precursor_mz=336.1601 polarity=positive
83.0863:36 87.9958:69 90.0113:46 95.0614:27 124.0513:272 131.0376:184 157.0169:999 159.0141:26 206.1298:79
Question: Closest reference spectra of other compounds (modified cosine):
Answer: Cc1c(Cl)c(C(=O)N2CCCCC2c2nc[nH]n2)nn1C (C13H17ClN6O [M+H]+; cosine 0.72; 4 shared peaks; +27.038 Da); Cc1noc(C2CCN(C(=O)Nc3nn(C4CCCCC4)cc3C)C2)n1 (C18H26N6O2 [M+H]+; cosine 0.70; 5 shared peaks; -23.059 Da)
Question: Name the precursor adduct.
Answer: [M+H]+
Question: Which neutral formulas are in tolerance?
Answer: C13H23ClFN5O2 (+1.2 ppm), C9H21F4N7S (+3.9 ppm), C16H22ClN5O (+4.6 ppm); 42 CHNOPSFCl formulas within 10 ppm
Question: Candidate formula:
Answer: C16H22ClN5O
Question: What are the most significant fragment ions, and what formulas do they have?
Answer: 157.0169 C6H6ClN2O+, 131.0376 C5H8ClN2+, 124.0513 C5H6N3O+
Question: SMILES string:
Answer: Cc1c(Cl)c(C(=O)Nc2cc(C3CCCCC3)nn2C)nn1C
Question: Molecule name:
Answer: 4-chloro-N-(3-cyclohexyl-1-methyl-1H-pyrazol-5-yl)-1,5-dimethyl-1H-pyrazole-3-carboxamide
Question: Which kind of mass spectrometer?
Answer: Bruker timsTOF Pro 2
Question: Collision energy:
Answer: 60 eV
